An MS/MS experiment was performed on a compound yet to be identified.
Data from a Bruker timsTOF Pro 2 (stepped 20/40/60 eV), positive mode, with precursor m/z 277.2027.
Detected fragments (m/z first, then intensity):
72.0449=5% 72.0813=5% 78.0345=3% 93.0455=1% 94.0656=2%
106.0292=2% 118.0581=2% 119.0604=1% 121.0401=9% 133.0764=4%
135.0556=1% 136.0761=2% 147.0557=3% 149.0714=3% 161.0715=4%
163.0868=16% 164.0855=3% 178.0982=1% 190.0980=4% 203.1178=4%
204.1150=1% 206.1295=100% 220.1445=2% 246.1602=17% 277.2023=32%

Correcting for [M+H]+, the parent compound comes out at 277.2027 - 1.0073 = 276.1954 Da.
There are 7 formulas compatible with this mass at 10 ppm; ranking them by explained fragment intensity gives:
C15H24N4O +1.5 ppm, 95%
C13H29N2O2P -4.5 ppm, 8%
C12H25FN4O2 -2.6 ppm, 6%
C14H29ClN2O -5.1 ppm, 6%
C8H21FN10 +7.1 ppm, 4%
Record: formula C15H24N4O; mass accuracy +1.5 ppm; RDBE 6; chosen by fragment support.
Annotated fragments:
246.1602 C14H20N3O+, loss of methylamine (CH5N)
206.1295 C11H16N3O+, loss of C4H9N
163.0868 C9H11N2O+, loss of C6H14N2
133.0764 C8H9N2+, loss of C7H16N2O
121.0401 C6H5N2O+, loss of C9H20N2
72.0813 C4H10N+, loss of C11H15N3O
72.0449 C3H6NO+, loss of C12H19N3
Give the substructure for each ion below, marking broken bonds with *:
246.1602 *C(C)CN(CC(*)C)c1ccc(C(=O)N(C)C)cn1
72.0449 *C(=O)N(C)C
The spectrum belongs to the C15H24N4O compound CC1CN(c2ccc(C(=O)N(C)C)cn2)CC(C)N1C.
